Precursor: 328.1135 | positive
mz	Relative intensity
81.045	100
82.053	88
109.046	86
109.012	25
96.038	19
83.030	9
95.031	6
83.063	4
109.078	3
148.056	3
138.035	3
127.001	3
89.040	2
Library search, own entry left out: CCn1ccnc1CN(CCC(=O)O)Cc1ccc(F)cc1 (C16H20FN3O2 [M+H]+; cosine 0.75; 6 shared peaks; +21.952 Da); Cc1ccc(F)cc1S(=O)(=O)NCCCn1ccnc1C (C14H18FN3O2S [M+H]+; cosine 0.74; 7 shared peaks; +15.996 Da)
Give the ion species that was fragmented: [M+H]+
Candidate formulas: C9H13F4N7O2 (-1.4 ppm), C12H23FNO4PS (-2.2 ppm), C14H18FN3O3S (+2.9 ppm), C11H19F6NOS (-9.0 ppm); 57 CHNOPSFCl formulas within 10 ppm
Q: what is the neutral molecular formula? C14H18FN3O3S
Diagnostic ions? 109.046 = fluorobenzyl
double_bond_equivalents: 7
Suggested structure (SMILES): Cc1cc(F)ccc1S(=O)(=O)NCc1coc(CN(C)C)n1
Which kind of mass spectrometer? Bruker timsTOF Pro 2
CE: 60 eV
Collision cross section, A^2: 169.6
